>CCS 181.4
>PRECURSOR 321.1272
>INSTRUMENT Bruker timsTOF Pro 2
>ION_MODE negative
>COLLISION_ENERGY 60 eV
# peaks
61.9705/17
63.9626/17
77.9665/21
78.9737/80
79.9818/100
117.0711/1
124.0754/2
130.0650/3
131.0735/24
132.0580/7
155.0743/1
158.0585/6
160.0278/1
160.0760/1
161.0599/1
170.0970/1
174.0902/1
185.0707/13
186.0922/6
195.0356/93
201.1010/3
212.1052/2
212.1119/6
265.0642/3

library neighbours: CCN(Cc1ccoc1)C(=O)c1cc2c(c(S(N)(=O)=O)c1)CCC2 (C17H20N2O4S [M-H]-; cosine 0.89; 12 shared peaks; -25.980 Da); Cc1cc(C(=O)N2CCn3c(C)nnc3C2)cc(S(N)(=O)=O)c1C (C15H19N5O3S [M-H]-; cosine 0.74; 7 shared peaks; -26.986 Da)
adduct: [M-H]-
formula: C16H22N2O3S
precursor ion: C16H21N2O3S-
fragments: 195.0356 C9H9NO2S-, 79.9818 H2NO2S-, 78.9737 HNO2S-, 77.9665 NO2S-, 63.9626 O2S-
smiles: O=S(N)(=O)c1cc(C(=O)N(CC)CC(=C)C)cc2c1CCC2
